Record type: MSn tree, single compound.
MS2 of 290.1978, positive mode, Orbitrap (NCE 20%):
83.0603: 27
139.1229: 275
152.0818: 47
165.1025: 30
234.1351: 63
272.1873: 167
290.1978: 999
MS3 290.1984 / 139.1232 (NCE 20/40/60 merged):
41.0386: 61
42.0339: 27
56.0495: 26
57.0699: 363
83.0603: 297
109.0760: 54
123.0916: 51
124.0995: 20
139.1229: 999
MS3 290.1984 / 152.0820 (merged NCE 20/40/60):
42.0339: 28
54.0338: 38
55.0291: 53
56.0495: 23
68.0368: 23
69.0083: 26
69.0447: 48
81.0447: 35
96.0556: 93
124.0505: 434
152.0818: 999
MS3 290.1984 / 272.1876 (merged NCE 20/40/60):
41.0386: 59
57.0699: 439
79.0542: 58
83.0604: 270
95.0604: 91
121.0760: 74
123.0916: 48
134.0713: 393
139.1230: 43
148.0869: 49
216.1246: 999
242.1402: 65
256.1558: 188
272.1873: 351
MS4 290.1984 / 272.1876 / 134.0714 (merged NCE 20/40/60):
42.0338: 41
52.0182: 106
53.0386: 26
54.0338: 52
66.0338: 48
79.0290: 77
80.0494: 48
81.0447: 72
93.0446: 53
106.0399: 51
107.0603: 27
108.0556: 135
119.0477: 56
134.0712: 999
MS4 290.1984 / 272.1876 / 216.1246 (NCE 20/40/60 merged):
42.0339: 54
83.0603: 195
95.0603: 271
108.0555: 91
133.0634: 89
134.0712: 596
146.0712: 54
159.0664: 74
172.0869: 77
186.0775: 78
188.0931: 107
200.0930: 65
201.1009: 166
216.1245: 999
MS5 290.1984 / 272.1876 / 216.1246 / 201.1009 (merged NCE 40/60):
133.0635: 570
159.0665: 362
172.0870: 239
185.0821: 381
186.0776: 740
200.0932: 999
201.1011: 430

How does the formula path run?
C15H24N5O+, minus C7H9N3O gives C8H15N2+
C15H24N5O+, minus C8H14N2 gives C7H10N3O+
C15H24N5O+, minus H2O gives C15H22N5+, minus C8H14N2 gives C7H8N3+
C15H24N5O+, minus H2O gives C15H22N5+, minus C4H8 gives C11H14N5+, minus CH3 gives C10H11N5+
{"adduct": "[M+H]+", "formula": "C15H23N5O", "smiles": "CCc1[nH]nc(NC(=O)c2cc(C(C)(C)C)nn2C)c1C"}
